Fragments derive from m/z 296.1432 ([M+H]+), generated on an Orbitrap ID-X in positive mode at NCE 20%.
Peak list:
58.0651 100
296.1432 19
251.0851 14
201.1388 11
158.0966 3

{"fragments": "251.0851 C12H15N2O2S+, 201.1388 C13H17N2+, 58.0651 C3H8N+", "neutral_losses": "C2H7N (dimethylamine or ethylamine) to 251.0851", "diagnostic_ions": "58.0651 = dimethyliminium", "formula": "C14H21N3O2S", "rdbe": "6", "class": "Tryptamines and derivatives", "smiles": "CNS(=O)(=O)Cc1ccc2[nH]cc(CCN(C)C)c2c1", "name": "sumatriptan"}
